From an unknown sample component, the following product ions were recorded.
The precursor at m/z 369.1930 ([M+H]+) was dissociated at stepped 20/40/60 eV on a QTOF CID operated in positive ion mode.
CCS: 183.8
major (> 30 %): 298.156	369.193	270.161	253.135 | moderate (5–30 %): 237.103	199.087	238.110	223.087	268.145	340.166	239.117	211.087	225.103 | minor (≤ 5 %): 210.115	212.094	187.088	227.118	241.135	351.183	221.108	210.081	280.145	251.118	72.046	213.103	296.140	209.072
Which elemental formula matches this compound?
C20H24N4O3
Which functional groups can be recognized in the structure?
amide, alcohol, methoxy, secondary amine, benzene ring, piperidine, pyrimidine
Identify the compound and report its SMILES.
COc1ccccc1-c1ccnc(C2CCN(C(=O)C3(O)CNC3)CC2)n1
